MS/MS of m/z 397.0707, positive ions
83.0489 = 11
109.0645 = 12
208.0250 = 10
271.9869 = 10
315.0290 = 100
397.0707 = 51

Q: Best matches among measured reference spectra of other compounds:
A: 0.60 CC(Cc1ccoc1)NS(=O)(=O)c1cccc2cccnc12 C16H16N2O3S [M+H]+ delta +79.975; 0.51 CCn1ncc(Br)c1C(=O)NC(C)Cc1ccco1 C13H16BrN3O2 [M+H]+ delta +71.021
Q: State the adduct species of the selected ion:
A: [M+H]+
Q: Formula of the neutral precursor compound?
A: C17H20N2O3S3
Q: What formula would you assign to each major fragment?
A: 315.0290 C12H15N2O2S3+, 109.0645 C7H9O+, 83.0489 C5H7O+
Q: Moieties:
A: sulfonamide, furan, thiophene, thiazole
Q: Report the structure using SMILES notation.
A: Cc1nc(-c2cc(S(=O)(=O)NC(C)Cc3ccco3)c(C)s2)sc1C
Q: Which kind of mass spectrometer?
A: Orbitrap ID-X
Q: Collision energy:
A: NCE 20%
